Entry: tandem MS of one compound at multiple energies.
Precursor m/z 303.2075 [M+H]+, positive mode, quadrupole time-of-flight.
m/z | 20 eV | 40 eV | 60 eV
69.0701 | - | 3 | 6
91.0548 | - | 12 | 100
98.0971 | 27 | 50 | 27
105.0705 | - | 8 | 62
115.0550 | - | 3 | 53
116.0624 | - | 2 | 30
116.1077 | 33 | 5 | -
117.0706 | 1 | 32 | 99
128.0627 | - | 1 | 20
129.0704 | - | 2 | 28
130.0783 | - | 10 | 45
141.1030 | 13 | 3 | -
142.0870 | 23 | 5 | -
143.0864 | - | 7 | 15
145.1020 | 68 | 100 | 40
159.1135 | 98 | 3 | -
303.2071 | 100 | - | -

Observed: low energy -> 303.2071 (C18H27N2O2+) base peak; high energy -> 91.0548 (C7H7+) base peak.
1. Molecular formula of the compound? C18H26N2O2
2. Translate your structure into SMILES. CC(O)C1CCN(C(=O)NC2CCCCc3ccccc32)C1
